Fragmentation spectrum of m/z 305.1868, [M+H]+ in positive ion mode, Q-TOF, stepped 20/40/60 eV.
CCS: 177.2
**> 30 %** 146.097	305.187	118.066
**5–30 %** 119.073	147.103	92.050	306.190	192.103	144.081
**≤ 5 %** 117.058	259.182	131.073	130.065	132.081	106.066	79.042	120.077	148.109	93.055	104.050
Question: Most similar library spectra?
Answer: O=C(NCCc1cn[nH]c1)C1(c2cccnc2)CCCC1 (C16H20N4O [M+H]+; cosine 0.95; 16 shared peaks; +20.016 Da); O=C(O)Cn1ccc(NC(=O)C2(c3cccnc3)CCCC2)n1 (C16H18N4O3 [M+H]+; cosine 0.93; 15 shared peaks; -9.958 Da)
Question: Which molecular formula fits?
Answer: C17H24N2O3
Question: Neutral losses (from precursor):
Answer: CH2O2 (formic acid (or H2O + CO)) to 259.182
Question: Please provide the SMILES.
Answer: c1ncccc1C1(C(=O)NC(CC(C)C)C(=O)O)CCCC1
Question: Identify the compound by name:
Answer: (2S)-4-methyl-2-{[1-(pyridin-3-yl)cyclopentyl]formamido}pentanoic acid
